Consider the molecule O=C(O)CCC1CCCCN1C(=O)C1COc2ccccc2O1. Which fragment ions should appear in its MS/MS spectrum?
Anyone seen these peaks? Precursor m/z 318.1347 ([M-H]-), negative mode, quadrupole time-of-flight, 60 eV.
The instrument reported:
mz;norm. int.;label
107.036;17;
108.022;45;C6H4O2-
108.045;9;C6H6NO-
109.029;100;C6H5O2-
110.095;4;
156.103;11;C8H14NO2-
